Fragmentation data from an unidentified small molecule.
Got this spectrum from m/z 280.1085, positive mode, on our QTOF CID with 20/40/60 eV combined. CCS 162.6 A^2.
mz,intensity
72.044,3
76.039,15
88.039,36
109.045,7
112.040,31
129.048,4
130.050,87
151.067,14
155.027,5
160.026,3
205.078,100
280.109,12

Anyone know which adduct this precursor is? [M+H]+. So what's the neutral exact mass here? 279.1019. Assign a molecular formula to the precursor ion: C13H15FN3O3+. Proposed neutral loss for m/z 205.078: C2H5NO2. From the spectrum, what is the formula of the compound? C13H14FN3O3. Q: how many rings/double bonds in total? 8. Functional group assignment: amide; alcohol; benzene ring; aryl fluoride. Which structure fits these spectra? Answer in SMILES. Cc1ccc(-c2noc(CCNC(=O)CO)n2)cc1F.
